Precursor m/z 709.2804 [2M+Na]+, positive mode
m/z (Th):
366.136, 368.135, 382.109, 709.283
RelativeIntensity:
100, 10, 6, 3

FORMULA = C16H25NO5S
FRAGMENTS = 366.136 C16H25NNaO5S+
INSTRUMENT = Bruker timsTOF Pro 2
COLLISION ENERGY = 20 eV
CCS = 279.9
